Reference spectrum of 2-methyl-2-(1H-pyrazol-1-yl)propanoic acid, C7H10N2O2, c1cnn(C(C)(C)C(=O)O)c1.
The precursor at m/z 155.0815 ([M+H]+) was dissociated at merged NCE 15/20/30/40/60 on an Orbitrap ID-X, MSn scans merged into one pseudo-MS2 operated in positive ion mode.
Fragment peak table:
41.039:0.027 C3H5+
42.034:0.109
45.033:0.034 C2H5O+
59.049:0.146 C3H7O+
69.045:0.882 C3H5N2+
87.044:0.036 C4H7O2+
109.076:1.000 C6H9N2+
155.082:0.809 C7H11N2O2+
